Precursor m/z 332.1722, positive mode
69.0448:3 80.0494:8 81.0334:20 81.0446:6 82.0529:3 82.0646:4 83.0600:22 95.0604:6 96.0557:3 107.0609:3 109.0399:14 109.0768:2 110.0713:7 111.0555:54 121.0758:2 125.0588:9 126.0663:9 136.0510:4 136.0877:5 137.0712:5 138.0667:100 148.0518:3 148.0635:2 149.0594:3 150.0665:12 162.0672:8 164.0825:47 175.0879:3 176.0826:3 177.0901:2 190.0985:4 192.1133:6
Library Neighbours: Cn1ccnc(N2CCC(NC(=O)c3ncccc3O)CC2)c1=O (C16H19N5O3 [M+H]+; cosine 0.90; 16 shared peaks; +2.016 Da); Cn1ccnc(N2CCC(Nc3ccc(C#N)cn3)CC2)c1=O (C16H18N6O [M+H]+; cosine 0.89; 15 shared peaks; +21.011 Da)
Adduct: [M+H]+
Candidate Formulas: C16H21N5O3 (+1.5 ppm), C14H26N3O4P (-3.5 ppm), C15H26ClN3O3 (-4.1 ppm), C11H27F2N5S2 (-8.1 ppm); 35 CHNOPSFCl formulas within 10 ppm
Formula: C16H21N5O3
Smiles: Cn1ccnc(N2CCC(NC(=O)NCc3ccoc3)CC2)c1=O
Name: 3-[(furan-3-yl)methyl]-1-[1-(4-methyl-3-oxo-3,4-dihydropyrazin-2-yl)piperidin-4-yl]urea
Instrument: Bruker timsTOF Pro 2
Collision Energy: 60 eV
Ccs: 176.7
